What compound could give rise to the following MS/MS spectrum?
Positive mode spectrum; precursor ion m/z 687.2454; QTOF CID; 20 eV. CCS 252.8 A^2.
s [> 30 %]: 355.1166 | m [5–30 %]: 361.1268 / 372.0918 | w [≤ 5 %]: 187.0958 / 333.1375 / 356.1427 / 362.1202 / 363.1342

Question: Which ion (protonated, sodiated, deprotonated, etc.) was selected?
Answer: [2M+Na]+
Question: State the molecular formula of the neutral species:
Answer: C19H16N4O2
Question: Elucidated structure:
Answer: Cc1cccc2[nH]cc(CC(=O)Nc3ccc(-c4nnco4)cc3)c12
